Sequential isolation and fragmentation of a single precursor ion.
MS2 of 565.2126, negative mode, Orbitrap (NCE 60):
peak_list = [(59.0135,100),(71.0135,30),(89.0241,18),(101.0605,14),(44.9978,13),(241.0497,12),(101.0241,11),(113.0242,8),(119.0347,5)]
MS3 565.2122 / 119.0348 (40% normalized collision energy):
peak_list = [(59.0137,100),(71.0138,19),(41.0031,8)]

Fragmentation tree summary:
C24H37O15-, minus C20H30O11 gives C4H7O4-
adduct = [M+HCOO]-
formula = C23H36O13
class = Lipids and lipid-like molecules > Prenol lipids > Terpene glycosides
smiles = C1(COC2OC(CO)C(O)C(O)C2O)=COC(OC(=O)CC(C)C)C2C1CC(O)C2(O)COC(C)=O
reported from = Viburnum suspensum
